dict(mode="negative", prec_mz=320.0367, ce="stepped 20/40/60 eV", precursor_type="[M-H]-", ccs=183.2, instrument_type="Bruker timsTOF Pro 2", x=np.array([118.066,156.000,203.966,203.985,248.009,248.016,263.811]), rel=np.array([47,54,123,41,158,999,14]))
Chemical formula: C12H16ClNO5S. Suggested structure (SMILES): COc1cc(C)c(S(=O)(=O)N(C)CCC(=O)O)cc1Cl.
